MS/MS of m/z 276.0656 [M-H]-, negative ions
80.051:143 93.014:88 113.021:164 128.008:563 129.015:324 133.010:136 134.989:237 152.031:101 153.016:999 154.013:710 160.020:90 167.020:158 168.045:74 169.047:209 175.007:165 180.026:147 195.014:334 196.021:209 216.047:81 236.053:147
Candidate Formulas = C12H11F4NO2 (+1.0 ppm), C10H8FN7O2 (+1.9 ppm), C10H16FN3OS2 (+3.6 ppm), C12H14F3NOS (-7.0 ppm); 37 CHNOPSFCl formulas within 10 ppm
Formula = C12H11F4NO2
Precursor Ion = C12H10F4NO2-
Fragments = 196.021 C9H4F2NO2-, 195.014 C9H3F2NO2-, 175.007 C9H2FNO2-, 129.015 C6H3F2O-, 128.008 C6H2F2O-
Smiles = O=C(c1c(O)cc(F)cc1F)N(CC(F)F)C1CC1
Instrument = Bruker timsTOF Pro 2
Collision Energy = 40 eV
Ccs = 149.8
